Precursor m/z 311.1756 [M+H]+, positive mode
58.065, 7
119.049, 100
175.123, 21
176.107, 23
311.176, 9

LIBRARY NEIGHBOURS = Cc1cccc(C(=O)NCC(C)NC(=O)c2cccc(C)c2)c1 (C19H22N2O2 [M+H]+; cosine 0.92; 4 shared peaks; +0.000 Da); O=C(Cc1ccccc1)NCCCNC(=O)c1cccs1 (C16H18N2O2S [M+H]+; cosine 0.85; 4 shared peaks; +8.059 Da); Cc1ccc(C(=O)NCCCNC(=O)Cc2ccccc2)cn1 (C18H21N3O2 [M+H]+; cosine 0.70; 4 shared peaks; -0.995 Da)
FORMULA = C19H22N2O2
SMILES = Cc1ccccc1C(=O)NCC(C)NC(=O)c1ccccc1C
INSTRUMENT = Orbitrap ID-X
COLLISION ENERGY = NCE 20%
